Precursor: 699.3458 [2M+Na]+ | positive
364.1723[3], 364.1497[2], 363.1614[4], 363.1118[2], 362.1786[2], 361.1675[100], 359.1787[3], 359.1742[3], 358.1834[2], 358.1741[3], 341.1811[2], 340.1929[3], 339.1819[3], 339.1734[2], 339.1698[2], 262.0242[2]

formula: C16H26N4O2S
instrument: Bruker timsTOF Pro 2
collision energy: 40 eV
ccs: 248.6
